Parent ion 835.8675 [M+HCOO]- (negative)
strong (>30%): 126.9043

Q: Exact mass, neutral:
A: 790.8698
Q: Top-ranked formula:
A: C18H24I3N3O8
Q: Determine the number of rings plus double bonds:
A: 7
Q: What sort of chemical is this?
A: Benzenoids > Benzene and substituted derivatives > Benzoic acids and derivatives
Q: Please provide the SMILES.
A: CC(=O)N(CC(O)CO)c1c(I)c(C(=O)NCCO)c(I)c(C(=O)NCC(O)CO)c1I
Q: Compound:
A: ioxilan
Q: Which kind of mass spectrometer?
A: Orbitrap ID-X
Q: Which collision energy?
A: NCE 60
